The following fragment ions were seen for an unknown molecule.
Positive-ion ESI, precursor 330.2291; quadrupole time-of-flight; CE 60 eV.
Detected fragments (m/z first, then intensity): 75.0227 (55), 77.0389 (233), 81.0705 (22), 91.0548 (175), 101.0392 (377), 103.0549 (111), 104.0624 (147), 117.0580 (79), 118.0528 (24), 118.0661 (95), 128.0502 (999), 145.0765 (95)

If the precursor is [M+H]+, then M = 330.2291 - 1.0073 = 329.2218 Da.
We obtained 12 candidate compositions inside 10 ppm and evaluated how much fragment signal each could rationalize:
C18H27N5O +0.8 ppm, 100%
C15H28FN5O2 -2.7 ppm, 28%
C16H32N3O2P -4.2 ppm, 28%
Of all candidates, C18H27N5O explains the product ions best (+0.8 ppm, RDBE 8).
Fragment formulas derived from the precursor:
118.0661 C8H8N+, loss of C10H20N4O
117.0580 C8H7N+, loss of C10H21N4O
104.0624 C8H8+, loss of C10H20N5O
103.0549 C8H7+, loss of C10H21N5O
101.0392 C8H5+, loss of C10H23N5O
91.0548 C7H7+, loss of C11H21N5O; benzyl/tropylium
77.0389 C6H5+, loss of C12H23N5O; phenyl
75.0227 C6H3+, loss of C12H25N5O
Portions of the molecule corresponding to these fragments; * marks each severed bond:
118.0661 *NC(C)c1ccc(*)cc1
117.0580 *NC(C)c1ccc(*)cc1
104.0624 *c1ccc(C(*)C)cc1
103.0549 *c1ccc(C(*)C)cc1
The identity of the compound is CC(NCC1CCCOC1C(C)C)c1ccc(-n2cnnn2)cc1, formula C18H27N5O.
Stereochemistry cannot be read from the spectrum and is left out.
